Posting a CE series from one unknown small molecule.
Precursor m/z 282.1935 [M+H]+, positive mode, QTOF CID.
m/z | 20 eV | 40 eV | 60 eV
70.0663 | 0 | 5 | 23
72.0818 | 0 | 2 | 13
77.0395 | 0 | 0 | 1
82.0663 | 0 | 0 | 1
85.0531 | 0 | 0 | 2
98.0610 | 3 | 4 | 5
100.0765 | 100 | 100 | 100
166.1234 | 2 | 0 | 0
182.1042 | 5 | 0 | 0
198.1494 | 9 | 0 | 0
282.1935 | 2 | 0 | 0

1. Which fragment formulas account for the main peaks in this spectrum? 100.0765 C5H10NO+, 72.0818 C4H10N+, 70.0663 C4H8N+
2. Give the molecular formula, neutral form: C13H23N5O2
3. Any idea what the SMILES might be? COC1CCCC1C1COCCN1Cc1nnnn1C
